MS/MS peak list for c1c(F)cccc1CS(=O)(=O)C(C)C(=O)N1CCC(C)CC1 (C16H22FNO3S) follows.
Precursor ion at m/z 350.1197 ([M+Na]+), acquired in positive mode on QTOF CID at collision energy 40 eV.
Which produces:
83.0490|14
120.0793|100
126.1269|8
148.0753|42
166.0870|8
176.1066|6
177.1133|44
350.1253|6
